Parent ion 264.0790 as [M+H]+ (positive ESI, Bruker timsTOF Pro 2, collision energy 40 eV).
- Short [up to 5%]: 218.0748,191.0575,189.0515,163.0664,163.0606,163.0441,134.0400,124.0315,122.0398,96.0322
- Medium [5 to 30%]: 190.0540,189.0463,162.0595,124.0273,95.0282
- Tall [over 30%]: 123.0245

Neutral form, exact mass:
263.0706
Q: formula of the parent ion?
C12H11FN3O3+
Peak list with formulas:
189.0463 C10H6FN2O+, 123.0245 C7H4FO+, 95.0282 C6H4F+
Calculated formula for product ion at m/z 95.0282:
C6H4F+
What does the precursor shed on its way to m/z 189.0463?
C2H5NO2
Molecular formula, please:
C12H10FN3O3
double_bond_equivalents:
9
Substructures:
carboxylic acid; amide; benzene ring; pyrazole; aryl fluoride
Best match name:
2-[4-(2-fluorobenzamido)-1H-pyrazol-1-yl]acetic acid
Give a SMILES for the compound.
O=C(O)Cn1cc(NC(=O)c2ccccc2F)cn1
